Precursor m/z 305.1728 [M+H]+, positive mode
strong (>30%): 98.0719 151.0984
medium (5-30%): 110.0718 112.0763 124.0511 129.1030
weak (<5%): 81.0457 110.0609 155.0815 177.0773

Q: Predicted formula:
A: C14H20N6O2
Q: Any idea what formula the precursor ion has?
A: C14H21N6O2+
Q: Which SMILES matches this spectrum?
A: Cc1cc(NC(=O)NCC2CC(=O)N(C)C2)nn1CCC#N
Q: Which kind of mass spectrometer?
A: Bruker timsTOF Pro 2
Q: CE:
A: 40 eV
Q: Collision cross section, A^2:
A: 164.7
